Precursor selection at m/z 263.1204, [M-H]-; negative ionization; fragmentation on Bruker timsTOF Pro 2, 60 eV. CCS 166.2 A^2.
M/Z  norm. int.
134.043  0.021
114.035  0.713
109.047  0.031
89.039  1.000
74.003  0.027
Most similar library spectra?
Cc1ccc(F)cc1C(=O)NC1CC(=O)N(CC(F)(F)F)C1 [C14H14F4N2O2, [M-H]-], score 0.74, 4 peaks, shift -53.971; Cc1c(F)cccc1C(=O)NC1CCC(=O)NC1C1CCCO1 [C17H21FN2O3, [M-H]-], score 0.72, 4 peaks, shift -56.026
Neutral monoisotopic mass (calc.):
264.1274
What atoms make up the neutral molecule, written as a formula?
C14H17FN2O2
Determine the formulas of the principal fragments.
114.035 C8H4N-; 109.047 C7H6F-; 89.039 C7H5-
Anyone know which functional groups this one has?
amide; lactam; benzene ring; aryl fluoride
Elucidated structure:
CCN1CC(NC(=O)c2ccc(C)c(F)c2)CC1=O
Name:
N-(1-ethyl-5-oxopyrrolidin-3-yl)-3-fluoro-4-methylbenzamide
